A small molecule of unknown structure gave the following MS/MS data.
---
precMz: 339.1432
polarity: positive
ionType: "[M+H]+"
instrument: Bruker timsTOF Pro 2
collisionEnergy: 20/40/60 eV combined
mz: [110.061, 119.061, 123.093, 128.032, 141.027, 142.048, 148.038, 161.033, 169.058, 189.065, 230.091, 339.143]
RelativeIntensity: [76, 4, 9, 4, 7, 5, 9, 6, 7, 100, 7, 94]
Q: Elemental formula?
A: C16H17F3N4O
Q: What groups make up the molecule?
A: amide; pyridine; pyrazole; trifluoromethyl
Q: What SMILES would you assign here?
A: O=C(Cn1nc(C(F)(F)F)c2c1CCC2)N(C)c1ccnc(C)c1
Q: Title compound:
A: N-methyl-N-(2-methylpyridin-4-yl)-2-[3-(trifluoromethyl)-1H,4H,5H,6H-cyclopenta[c]pyrazol-1-yl]acetamide
